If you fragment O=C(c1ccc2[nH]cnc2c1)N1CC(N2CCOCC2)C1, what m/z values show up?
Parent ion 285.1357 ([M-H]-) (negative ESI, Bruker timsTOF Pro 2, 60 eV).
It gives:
strong (>30%): 116.0380 [C7H4N2-]
medium (5-30%): 115.0302 [C7H3N2-] 142.0395 [C8H4N3-]
weak (<5%): 145.0405 [C8H5N2O-]
CCS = 176.2
